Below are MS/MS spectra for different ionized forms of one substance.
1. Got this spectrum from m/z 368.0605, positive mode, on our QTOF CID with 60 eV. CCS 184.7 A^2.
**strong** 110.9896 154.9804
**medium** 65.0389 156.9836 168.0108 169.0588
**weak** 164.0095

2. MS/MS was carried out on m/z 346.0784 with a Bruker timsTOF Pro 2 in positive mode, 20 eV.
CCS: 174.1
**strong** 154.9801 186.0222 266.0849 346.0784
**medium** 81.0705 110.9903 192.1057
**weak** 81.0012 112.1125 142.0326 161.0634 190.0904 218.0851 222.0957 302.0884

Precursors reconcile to 345.0713 from 368.0605 as [M+Na]+; 345.0711 from 346.0784 as [M+H]+.
Formula	C14H19NO5S2
Fragments	from the [M+Na]+ precursor, 168.0108 C7H6NO2S+, 154.9804 C6H3O3S+, 110.9896 C5H3OS+, 65.0389 C5H5+
Name	5-[(2-methanesulfonylcyclohexyl)(methyl)carbamoyl]thiophene-2-carboxylic acid
Smiles	CN(C(=O)c1ccc(C(=O)O)s1)C1CCCCC1S(C)(=O)=O
